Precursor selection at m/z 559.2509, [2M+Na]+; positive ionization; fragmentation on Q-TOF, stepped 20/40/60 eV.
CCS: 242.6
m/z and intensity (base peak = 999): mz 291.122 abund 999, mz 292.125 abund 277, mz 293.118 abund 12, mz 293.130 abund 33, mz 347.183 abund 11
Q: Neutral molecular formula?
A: C15H16N4O
Q: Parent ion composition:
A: C30H32N8NaO2+
